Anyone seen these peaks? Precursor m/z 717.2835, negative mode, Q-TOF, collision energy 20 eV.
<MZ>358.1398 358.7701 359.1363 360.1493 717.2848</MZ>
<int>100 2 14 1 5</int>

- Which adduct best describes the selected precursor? [2M-H]-
- Chemical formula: C16H20F3N3O3
